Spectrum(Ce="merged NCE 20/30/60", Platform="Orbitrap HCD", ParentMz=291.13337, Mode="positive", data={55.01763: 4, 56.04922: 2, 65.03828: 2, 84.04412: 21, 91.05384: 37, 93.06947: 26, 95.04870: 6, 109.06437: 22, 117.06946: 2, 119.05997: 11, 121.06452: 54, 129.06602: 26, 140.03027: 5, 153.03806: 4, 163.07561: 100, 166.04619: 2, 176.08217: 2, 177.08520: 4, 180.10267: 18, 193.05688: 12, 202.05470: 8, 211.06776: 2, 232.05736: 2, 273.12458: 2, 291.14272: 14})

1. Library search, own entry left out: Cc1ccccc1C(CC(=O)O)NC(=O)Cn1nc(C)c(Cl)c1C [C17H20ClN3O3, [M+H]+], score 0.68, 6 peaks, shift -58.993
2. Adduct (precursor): [M+H]+
3. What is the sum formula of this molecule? C15H18N2O4
4. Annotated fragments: 163.07561 C10H11O2+; 129.06602 C5H9N2O2+; 121.06452 C8H9O+; 109.06437 C7H9O+; 95.04870 C6H7O+; 93.06947 C7H9+; 91.05384 C7H7+; 84.04412 C4H6NO+
5. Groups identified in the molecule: amide; imide; benzene ring
6. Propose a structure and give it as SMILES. Cc1ccc(OCCC(=O)NC2CCC(=O)NC2=O)cc1
